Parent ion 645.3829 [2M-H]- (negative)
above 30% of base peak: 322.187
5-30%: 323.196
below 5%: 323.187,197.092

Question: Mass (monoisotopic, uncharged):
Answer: 323.1957
Question: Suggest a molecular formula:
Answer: C15H25N5O3
Question: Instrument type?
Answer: Bruker timsTOF Pro 2
Question: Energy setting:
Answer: 40 eV
Question: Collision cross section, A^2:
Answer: 243.7
